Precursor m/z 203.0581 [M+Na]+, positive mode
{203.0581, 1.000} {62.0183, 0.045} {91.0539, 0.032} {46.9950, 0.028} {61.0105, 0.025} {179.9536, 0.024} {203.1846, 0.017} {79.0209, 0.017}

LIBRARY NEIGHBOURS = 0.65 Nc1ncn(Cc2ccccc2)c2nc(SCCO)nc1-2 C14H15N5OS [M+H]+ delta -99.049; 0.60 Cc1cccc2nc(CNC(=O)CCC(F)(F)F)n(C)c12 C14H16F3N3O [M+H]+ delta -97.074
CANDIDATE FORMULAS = C12H8N2 (+0.7 ppm)
FORMULA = C12H8N2
CLASS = Organoheterocyclic compounds / Phenanthrolines
SMILES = c1cnc2c(c1)ccc1cccnc12
NAME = 1,10-phenanthroline
INSTRUMENT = Orbitrap ID-X
COLLISION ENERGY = NCE 20/30/60 merged
